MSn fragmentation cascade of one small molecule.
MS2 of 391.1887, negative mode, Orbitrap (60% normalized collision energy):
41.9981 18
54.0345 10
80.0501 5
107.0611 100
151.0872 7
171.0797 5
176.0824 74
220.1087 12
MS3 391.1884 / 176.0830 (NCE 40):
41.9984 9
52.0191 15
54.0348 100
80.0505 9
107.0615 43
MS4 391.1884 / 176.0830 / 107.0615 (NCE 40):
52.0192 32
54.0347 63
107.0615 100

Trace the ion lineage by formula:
C21H23N6O2-, minus C12H13N3O gives C9H10N3O-, minus C3H3NO gives C6H7N2-
Adduct: [M-H]-
Formula: C21H24N6O2
Smiles: CC1Cc2c(C(=O)N3CCn4c(Cc5ccccc5)nnc4C3)n[nH]c2C(C)O1
